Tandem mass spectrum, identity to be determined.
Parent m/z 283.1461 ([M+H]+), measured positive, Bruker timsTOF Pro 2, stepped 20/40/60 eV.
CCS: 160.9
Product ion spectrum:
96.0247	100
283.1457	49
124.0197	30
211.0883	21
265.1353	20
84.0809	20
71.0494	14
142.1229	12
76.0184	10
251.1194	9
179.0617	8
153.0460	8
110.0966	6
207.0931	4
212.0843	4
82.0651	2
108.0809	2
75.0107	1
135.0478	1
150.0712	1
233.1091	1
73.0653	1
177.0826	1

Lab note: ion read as [M+H]+, so M = 283.1461 - 1.0073 = 282.1388 Da.
We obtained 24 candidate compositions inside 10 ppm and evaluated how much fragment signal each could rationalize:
C14H19FN2O3 +3.0 ppm, 99%
C12H16F2N6 -5.8 ppm, 52%
C8H20FN6O2P +6.7 ppm, 30%
C7H16F2N8O2 +8.5 ppm, 29%
m/z 211.0883 -> C10H12FN2O2+ (from C14H19FN2O3); no match within C12H16F2N6.
Scoring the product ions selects C14H19FN2O3 (mass error +3.0 ppm, RDBE 6).
Proposed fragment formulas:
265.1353 C14H18FN2O2+, loss of water (H2O)
251.1194 C13H16FN2O2+, loss of methanol (CH4O)
211.0883 C10H12FN2O2+, loss of C4H8O
142.1229 C8H16NO+, loss of C6H4FNO2
124.0197 C6H3FNO+, loss of C8H17NO2
96.0247 C5H3FN+, loss of C9H17NO3
84.0809 C5H10N+, loss of C9H10FNO3
76.0184 C5H2N+, loss of C9H18FNO3
71.0494 C4H7O+, loss of C10H13FN2O2
Product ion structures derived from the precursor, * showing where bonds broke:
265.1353 *C(COC)CN(CC(*)(C)C)C(=O)c1ccc(F)cn1
251.1194 *CC1CN(C(=O)c2ccc(F)cn2)CC(C)(C)O1
124.0197 *C(=O)c1ccc(F)cn1
96.0247 *c1ccc(F)cn1
The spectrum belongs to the C14H19FN2O3 compound COCC1CN(C(=O)c2ccc(F)cn2)CC(C)(C)O1.
